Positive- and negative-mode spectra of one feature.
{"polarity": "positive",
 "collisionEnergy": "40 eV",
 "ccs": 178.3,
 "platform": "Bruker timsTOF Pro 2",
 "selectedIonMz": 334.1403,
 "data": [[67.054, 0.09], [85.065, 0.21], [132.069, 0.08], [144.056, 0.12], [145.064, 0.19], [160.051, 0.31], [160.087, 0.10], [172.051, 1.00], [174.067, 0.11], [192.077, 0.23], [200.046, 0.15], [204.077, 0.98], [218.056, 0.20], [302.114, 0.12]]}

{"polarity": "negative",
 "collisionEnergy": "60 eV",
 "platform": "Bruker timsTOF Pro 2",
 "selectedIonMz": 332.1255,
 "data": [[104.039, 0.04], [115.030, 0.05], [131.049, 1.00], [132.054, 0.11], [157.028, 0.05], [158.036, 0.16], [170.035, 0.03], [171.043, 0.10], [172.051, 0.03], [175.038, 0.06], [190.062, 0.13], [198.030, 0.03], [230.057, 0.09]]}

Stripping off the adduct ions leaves 333.1330 from 334.1403 as [M+H]+, 333.1328 from 332.1255 as [M-H]-.
{"formula": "C16H19N3O5", "fragments": "from the [M-H]- precursor, 230.057 C11H8N3O3-, 190.062 C9H8N3O2-, 170.035 C9H4N3O-, 158.036 C8H4N3O-, 115.030 C7H3N2-", "smiles": "COC(=O)c1cnn2ccc(NC(=O)COCC3CCCO3)cc12"}
